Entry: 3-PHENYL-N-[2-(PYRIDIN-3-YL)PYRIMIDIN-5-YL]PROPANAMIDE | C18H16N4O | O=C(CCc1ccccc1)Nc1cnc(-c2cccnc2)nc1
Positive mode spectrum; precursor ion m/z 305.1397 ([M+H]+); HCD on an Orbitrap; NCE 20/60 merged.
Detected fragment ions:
WEAK (0-5%): 199.0615 [C10H7N4O+] | MEDIUM (5-30%): 145.0635,146.0712,171.0793,172.0745 [C9H8N4+],174.0663,213.0772 [C11H9N4O+] | STRONG (30-100%): 173.0822 [C9H9N4+],305.1397 [C18H17N4O+]
